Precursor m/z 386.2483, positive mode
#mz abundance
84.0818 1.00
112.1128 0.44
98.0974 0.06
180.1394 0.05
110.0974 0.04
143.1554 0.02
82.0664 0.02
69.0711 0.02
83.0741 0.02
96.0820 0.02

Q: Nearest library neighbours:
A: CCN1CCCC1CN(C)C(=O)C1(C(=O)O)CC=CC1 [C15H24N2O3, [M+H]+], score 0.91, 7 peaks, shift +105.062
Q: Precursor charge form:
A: [M+H]+
Q: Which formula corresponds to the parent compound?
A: C19H35N3O3S
Q: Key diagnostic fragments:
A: 84.0818 = tetrahydropyridinium (piperidine type)
Q: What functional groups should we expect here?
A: amide, tertiary amine, sulfonamide, piperidine
Q: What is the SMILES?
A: CN1CCC(CN(C)S(=O)(=O)C2CCCN(C(=O)C3CCCC3)C2)CC1
Q: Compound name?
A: 1-cyclopentanecarbonyl-N-methyl-N-[(1-methylpiperidin-4-yl)methyl]piperidine-3-sulfonamide
Q: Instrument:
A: Bruker timsTOF Pro 2
Q: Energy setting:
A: 60 eV
Q: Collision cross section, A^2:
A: 185.6
